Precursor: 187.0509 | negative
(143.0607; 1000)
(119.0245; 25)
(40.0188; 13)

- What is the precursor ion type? [M-H]-
- Neutral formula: C10H8N2O2
- What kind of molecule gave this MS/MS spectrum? Azoles
- Output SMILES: O=C(O)c1cnc(-c2ccccc2)[nH]1
- Instrument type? Orbitrap ID-X
- CE: NCE 30
